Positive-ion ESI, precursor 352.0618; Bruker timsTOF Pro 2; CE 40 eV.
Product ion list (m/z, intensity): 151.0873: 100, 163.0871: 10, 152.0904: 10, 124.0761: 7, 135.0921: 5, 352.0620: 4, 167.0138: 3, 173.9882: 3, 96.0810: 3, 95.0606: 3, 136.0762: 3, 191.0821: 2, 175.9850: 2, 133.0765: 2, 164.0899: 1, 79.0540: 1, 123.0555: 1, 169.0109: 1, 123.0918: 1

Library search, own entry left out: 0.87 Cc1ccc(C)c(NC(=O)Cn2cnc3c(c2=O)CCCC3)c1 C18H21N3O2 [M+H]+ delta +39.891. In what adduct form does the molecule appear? [M+H]+. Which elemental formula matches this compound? C16H15Cl2N3O2. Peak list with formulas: 163.0871 C9H11N2O+, 151.0873 C8H11N2O+, 135.0921 C8H11N2+. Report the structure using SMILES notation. O=C(Cn1cnc2c(c1=O)CCCC2)Nc1ccc(Cl)c(Cl)c1.
